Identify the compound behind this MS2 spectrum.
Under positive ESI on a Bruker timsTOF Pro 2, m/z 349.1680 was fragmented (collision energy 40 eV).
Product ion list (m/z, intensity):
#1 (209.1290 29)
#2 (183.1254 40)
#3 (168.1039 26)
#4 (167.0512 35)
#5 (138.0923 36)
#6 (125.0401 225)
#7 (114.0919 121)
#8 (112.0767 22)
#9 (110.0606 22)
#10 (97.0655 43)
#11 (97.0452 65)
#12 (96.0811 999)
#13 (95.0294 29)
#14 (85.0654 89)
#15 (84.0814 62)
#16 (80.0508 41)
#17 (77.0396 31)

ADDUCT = [M+H]+
NEUTRAL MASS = 348.1598
FRAGMENTS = 125.0401 C7H6FO+, 114.0919 C6H12NO+, 97.0452 C6H6F+, 96.0811 C6H10N+, 85.0654 C5H9O+
FORMULA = C17H21FN4O3
SMILES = O=C(CCOc1ccccc1F)N1CCCC(O)(Cn2ccnn2)C1
